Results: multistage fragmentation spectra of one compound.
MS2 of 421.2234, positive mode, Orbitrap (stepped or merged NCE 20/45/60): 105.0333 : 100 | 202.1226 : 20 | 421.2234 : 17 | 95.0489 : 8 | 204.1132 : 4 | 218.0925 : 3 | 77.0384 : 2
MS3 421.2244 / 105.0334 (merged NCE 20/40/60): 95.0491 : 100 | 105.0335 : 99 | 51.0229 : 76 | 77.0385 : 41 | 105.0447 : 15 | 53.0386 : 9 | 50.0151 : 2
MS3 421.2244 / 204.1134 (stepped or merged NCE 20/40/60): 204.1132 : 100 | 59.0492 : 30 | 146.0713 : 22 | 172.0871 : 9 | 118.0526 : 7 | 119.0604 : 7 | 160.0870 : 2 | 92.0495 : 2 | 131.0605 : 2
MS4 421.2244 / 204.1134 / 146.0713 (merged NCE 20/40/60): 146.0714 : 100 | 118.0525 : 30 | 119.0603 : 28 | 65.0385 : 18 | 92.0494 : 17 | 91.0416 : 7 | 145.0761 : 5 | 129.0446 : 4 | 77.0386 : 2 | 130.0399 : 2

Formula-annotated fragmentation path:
C24H29N4O3+, minus C17H24N4O2 gives C7H5O+
C24H29N4O3+, minus C13H15NO2 gives C11H14N3O+, minus C3H6O gives C8H8N3+
adduct: [M+H]+
formula: C24H28N4O3
smiles: COCCn1c(NC(=O)C2(C)CCCN(C(=O)c3ccccc3)C2)nc2ccccc21
